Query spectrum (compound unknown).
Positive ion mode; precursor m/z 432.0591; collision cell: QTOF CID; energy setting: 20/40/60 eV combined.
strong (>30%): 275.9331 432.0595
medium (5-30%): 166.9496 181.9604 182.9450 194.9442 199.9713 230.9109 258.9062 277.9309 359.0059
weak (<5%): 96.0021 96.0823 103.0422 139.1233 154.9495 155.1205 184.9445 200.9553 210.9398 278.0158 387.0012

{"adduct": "[M+H]+", "formula": "C16H22BrN3O4S", "smiles": "CCNC(=O)C1CCN(C(=O)c2cc(Br)cc(S(N)(=O)=O)c2C)CC1", "name": "1-(5-bromo-2-methyl-3-sulfamoylbenzoyl)-N-ethylpiperidine-4-carboxamide"}
